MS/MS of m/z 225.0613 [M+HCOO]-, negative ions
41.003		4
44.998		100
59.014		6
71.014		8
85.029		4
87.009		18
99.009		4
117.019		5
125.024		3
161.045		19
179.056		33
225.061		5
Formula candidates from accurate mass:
C6H12O6 (-1.6 ppm), C5H7F3N4 (+4.5 ppm)
Empirical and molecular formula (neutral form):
C6H12O6
Rings/DBs:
1
What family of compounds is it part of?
Organic oxygen compounds > Organooxygen compounds > Alcohols and polyols
Natural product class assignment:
Carbohydrates > Polyols > Cyclitols
Identify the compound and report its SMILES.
OC1C(O)C(O)C(O)C(O)C1O
Q: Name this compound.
inositol
What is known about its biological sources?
Glycine max, Pisum sativum, Phaseolus vulgaris, Cornus florida and 18 more
Which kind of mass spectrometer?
Orbitrap ID-X, MSn scans merged into one pseudo-MS2
Energy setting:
NCE 15/20/40/60 merged
